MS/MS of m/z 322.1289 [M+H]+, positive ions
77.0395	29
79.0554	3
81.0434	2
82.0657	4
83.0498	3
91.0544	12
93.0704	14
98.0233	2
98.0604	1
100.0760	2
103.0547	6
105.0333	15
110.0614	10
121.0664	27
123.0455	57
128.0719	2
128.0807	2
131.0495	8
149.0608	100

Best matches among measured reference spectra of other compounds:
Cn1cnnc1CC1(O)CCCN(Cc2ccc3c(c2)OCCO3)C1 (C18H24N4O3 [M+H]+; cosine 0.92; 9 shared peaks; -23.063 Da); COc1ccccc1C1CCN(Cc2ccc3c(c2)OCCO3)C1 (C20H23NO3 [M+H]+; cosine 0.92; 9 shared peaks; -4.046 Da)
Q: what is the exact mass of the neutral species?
321.1212
Predicted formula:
C16H19NO6
What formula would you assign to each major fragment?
149.0608 C9H9O2+, 123.0455 C7H7O2+, 121.0664 C8H9O+, 110.0614 C6H8NO+, 105.0333 C7H5O+, 93.0704 C7H9+, 91.0544 C7H7+, 77.0395 C6H5+
Propose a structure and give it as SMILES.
O=C(Cc1ccc2c(c1)OCCO2)N1CCC(O)(C(=O)O)CC1
Which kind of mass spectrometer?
Bruker timsTOF Pro 2
Collision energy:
60 eV
Collision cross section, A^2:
247.1
